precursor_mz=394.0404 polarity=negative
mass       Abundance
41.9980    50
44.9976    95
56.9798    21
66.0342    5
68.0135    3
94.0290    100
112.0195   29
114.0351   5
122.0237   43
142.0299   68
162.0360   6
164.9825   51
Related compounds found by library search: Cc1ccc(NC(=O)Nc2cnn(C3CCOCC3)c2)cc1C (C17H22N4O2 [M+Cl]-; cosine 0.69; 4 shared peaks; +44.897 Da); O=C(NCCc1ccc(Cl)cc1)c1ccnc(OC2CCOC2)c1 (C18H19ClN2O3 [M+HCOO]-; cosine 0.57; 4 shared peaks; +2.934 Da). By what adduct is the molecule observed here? [M+HCOO]-. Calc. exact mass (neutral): 349.0418. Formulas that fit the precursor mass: C14H14F3NO2S2 (+1.1 ppm), C7H12ClF3N7O2P (-2.5 ppm), C7H12F5NO9 (-2.9 ppm); 61 CHNOPSFCl formulas within 5 ppm. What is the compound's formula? C14H14F3NO2S2. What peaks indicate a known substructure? 41.9980 = cyanate. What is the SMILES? O=C(CCC(F)(F)F)NCC(O)c1ccc(-c2ccsc2)s1. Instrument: Orbitrap ID-X. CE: 60% (normalized).
